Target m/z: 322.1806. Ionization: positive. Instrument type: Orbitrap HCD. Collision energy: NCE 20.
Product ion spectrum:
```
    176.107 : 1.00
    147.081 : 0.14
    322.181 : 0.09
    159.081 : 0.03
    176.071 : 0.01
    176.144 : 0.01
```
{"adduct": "[M+H]+", "neutral_mass": "321.1729", "candidate_formulas": "C12H25FN5O2P (+1.0 ppm), C21H23NO2 (+1.4 ppm), C16H26F3NS (-1.5 ppm), C11H21F2N7O2 (+2.6 ppm), C13H27N3O4S (+3.4 ppm); 13 CHNOPSFCl formulas within 5 ppm", "formula": "C21H23NO2", "smiles": "O=C(CCCc1ccccc1)NCCCc1cc2ccccc2o1", "name": "N-(3-(benzofuran-2-yl)propyl)-4-phenylbutanamide"}
